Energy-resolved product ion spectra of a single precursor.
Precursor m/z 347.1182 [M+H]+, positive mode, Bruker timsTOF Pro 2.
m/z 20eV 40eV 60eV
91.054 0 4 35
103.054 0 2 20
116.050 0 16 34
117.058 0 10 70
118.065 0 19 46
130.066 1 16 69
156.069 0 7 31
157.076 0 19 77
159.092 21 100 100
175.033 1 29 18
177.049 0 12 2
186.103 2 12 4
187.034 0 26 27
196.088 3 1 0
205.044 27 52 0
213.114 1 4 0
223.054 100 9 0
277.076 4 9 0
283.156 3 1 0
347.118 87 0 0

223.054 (C10H11N2O2S+) dominates at low energy and 159.092 (C10H11N2+) at high energy.
FRAGMENTS: 223.054 C10H11N2O2S+; 205.044 C10H9N2OS+; 187.034 C10H7N2S+; 177.049 C9H9N2S+; 175.033 C9H7N2S+; 159.092 C10H11N2+; 157.076 C10H9N2+; 91.054 C7H7+
FORMULA: C16H18N4O3S
SMILES: Cc1ccccc1-n1ccnc1S(=O)(=O)Cc1noc(C(C)C)n1
